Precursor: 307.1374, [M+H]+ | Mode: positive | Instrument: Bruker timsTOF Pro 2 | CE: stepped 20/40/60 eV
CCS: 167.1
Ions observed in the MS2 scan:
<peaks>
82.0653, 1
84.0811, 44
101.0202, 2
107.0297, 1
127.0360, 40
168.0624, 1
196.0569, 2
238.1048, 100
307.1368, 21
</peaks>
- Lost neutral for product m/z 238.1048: C2H3N3
- Class-specific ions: 84.0811 = tetrahydropyridinium (piperidine type)
- Molecular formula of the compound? C15H16F2N4O
- Tentative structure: C1CC(n2ccnn2)CCN1C(=O)Cc1ccc(F)c(F)c1
